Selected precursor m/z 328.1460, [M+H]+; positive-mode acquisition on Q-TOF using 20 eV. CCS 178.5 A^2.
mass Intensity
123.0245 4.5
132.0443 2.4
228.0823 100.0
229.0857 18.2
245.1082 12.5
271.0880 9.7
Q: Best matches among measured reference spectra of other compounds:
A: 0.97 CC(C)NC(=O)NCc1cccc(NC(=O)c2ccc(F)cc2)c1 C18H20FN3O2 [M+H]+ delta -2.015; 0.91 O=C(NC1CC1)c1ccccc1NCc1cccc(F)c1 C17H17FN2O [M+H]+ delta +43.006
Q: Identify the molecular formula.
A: C18H18FN3O2
Q: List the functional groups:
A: amide; urea; benzene ring; aryl fluoride
Q: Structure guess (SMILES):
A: O=C(NCc1cccc(NC(=O)c2ccc(F)cc2)c1)NC1CC1
